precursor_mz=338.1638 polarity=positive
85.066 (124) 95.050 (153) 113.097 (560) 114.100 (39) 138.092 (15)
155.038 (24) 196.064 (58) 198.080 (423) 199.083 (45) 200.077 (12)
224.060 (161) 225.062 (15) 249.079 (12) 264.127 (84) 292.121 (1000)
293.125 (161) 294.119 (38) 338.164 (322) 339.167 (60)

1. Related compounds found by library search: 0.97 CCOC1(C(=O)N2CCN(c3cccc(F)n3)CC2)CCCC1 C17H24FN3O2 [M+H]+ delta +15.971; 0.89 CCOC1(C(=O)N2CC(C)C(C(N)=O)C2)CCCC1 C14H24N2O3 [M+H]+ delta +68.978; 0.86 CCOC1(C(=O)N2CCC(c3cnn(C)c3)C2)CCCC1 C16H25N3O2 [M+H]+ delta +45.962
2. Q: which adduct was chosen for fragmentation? [M+H]+
3. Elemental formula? C17H24ClN3O2
4. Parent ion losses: C2H6O (ethanol) to 292.121
5. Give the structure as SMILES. CCOC1(C(=O)N2CCN(c3ncccc3Cl)CC2)CCCC1
6. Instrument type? Bruker timsTOF Pro 2
7. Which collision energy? 20 eV
8. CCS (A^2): 172.4
